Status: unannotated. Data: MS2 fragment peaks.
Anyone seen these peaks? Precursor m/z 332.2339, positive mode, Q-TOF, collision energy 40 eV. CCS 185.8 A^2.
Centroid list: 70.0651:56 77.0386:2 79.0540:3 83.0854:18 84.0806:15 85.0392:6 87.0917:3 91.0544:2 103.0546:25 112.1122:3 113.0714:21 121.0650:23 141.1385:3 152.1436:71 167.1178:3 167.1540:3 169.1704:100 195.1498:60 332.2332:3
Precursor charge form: [M+H]+. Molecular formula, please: C19H29N3O2. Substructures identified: alcohol, tertiary amine, urea, benzene ring, pyrrolidine. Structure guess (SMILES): O=C(NC1CCN(CC2CCCC2)C1)NC(CO)c1ccccc1.
